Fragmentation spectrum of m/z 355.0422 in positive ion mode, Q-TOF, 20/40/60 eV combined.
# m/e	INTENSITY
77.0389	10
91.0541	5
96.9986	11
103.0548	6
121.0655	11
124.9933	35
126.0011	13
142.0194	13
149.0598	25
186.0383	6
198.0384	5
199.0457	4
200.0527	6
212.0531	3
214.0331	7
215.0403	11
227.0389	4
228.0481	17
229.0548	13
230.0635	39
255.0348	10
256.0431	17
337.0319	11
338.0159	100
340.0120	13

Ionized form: [M+H]+
Monoisotopic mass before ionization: 354.0344
Formula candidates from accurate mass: C14H14N2O5S2 (+1.4 ppm), C17H5F3N4O2 (-4.3 ppm), C17H7F5O3 (+9.6 ppm); 157 CHNOPSFCl formulas within 10 ppm
Which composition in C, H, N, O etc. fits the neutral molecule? C14H14N2O5S2
What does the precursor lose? H3N (ammonia) to 338.0159, H2O (water) to 337.0319
Which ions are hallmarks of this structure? 77.0389 = phenyl
Detected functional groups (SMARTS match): carboxylic acid, amide, sulfonamide, benzene ring, thiophene
Best-matching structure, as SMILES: c1(C(=O)O)cc(C)c(C)c(S(=O)(=O)Nc2ccsc2C(N)=O)c1
Name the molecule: 3-[(2-carbamoylthiophen-3-yl)sulfamoyl]-4,5-dimethylbenzoic acid
